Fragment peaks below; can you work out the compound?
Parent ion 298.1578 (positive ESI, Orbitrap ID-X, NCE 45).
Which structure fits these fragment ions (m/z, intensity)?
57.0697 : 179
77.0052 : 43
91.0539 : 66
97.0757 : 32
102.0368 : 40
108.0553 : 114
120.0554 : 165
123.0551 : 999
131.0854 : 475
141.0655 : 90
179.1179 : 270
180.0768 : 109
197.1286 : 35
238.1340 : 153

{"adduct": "[M+H]+", "formula": "C14H23N3O2S", "smiles": "CCc1c(C(=O)N2CC[S+]([O-])CC2)cnn1CC(C)C"}
